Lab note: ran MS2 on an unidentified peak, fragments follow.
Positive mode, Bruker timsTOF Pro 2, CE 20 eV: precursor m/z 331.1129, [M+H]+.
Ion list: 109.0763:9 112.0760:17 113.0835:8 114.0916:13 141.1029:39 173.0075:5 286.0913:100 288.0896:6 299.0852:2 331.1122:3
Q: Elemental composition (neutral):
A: C14H19FN2O4S
Q: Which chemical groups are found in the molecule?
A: amide, methoxy, sulfonamide, benzene ring, pyrrolidine, aryl fluoride
Q: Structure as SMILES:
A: COCC1(C(N)=O)CCCN1S(=O)(=O)c1ccc(F)cc1C
